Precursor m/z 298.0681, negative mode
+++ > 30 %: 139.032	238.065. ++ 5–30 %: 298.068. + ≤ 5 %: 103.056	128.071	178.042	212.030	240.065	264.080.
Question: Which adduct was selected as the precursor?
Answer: [M-H]-
Question: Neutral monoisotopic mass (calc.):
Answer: 299.0747
Question: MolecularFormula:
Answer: C14H18ClNO2S
Question: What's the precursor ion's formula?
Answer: C14H17ClNO2S-
Question: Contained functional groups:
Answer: carboxylic acid; tertiary amine; thioether; benzene ring; aryl chloride
Question: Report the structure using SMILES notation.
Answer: O=C(O)CCCN1CCSCC1c1ccc(Cl)cc1
Question: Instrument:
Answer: Bruker timsTOF Pro 2
Question: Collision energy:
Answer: stepped 20/40/60 eV
Question: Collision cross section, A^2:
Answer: 169.9
